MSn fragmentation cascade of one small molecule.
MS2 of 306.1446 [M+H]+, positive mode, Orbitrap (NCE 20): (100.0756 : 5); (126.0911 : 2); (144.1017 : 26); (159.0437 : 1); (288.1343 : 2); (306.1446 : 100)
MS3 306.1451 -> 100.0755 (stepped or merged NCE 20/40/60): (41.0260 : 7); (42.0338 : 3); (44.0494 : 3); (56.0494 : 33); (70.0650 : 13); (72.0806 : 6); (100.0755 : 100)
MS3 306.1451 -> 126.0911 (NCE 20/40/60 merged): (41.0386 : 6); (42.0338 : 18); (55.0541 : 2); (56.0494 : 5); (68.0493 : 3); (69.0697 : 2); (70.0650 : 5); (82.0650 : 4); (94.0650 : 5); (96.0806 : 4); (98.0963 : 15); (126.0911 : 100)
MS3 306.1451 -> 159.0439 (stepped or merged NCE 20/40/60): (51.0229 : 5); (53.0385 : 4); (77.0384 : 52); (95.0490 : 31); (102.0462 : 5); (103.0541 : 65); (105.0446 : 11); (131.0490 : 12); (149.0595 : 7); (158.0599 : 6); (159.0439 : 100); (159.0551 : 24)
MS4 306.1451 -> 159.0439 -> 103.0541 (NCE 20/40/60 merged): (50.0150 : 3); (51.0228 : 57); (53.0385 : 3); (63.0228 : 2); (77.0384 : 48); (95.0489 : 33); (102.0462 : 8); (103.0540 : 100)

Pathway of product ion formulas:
C15H20N3O4+ -(C10H10N2O3)-> C5H10NO+
C15H20N3O4+ -(C8H8N2O3)-> C7H12NO+
C15H20N3O4+ -(C5H13N3O2)-> C10H7O2+ -(C2O2)-> C8H7+
FORMULA: C15H19N3O4
SMILES: OC(COc1ccc(-c2nnco2)cc1)CN1CCOCC1
